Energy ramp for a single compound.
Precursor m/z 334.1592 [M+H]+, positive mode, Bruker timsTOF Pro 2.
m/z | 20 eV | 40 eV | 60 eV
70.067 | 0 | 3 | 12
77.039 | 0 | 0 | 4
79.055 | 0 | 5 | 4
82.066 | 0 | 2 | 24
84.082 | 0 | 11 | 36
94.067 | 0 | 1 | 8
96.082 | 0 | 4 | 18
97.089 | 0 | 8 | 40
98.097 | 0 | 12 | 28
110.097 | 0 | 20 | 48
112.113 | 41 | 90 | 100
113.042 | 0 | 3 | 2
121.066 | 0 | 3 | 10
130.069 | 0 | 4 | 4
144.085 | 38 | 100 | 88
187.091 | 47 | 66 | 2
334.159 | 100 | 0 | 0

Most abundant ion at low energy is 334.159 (C17H24N3O2S+); at high energy it is 112.113 (C7H14N+).
Question: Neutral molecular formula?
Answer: C17H23N3O2S
Question: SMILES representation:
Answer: COc1ccc(Cc2nnc(SCC3CCCN(C)C3)o2)cc1
